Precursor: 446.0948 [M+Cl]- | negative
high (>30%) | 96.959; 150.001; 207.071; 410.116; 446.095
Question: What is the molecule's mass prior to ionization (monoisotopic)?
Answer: 411.1253
Question: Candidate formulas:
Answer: C21H21N3O4S (+0.3 ppm), C16H28Cl2N3O3P (+2.1 ppm), C22H14FN7O (+2.5 ppm); 89 CHNOPSFCl formulas within 5 ppm
Question: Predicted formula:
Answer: C21H21N3O4S
Question: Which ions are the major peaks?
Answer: 410.116 C21H20N3O4S-; 150.001 C7H4NOS-; 96.959 HO4S-
Question: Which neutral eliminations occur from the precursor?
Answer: ClH (hydrogen chloride) to 410.116
Question: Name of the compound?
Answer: N-[4-({[5-(2H-1,3-BENZODIOXOL-5-YL)-1,3,4-OXADIAZOL-2-YL]METHYL}SULFANYL)PHENYL]PENTANAMIDE
Question: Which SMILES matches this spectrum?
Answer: CCCCC(=O)Nc1ccc(SCc2nnc(-c3ccc4c(c3)OCO4)o2)cc1
Question: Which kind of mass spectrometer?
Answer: Orbitrap ID-X
Question: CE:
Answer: NCE 15/20/60 merged
